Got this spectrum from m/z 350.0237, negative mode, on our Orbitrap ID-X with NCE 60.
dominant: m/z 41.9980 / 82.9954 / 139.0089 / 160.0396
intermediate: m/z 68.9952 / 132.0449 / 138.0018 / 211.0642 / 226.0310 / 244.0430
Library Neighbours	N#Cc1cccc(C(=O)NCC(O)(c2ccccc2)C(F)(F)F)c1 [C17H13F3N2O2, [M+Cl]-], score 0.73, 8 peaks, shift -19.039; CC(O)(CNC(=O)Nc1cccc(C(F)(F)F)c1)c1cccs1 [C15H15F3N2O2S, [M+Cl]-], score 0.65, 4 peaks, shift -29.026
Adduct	[M+Cl]-
Neutral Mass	315.0541
Candidate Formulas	C9H18NO7PS (+0.4 ppm), C14H12F3NO2S (+0.7 ppm), C12H9N7O2S (+1.4 ppm), C10H16Cl2FN3O3 (-3.1 ppm); 32 CHNOPSFCl formulas within 5 ppm
Formula	C14H12F3NO2S
Precursor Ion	C14H12ClF3NO2S-
Diagnostic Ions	41.9980 = cyanate
Smiles	O=C(NCC(O)(c1ccccc1)C(F)(F)F)c1ccsc1
